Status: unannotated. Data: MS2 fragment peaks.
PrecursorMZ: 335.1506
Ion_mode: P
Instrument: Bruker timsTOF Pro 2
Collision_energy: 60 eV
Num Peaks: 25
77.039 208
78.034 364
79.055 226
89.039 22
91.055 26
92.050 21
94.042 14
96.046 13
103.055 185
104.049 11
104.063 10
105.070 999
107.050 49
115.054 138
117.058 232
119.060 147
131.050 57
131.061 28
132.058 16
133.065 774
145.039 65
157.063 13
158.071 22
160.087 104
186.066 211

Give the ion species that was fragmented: [M+H]+
Determine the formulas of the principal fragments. 133.065 C9H9O+; 117.058 C8H7N+; 105.070 C8H9+; 79.055 C6H7+; 78.034 C5H4N+
Molecular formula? C19H18N4O2
Structural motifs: amide, phenol, benzene ring, pyridine, pyrazole
Structural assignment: c1(C(=O)NC2CCc3c(O)cccc32)cnn(-c2ccccn2)c1C
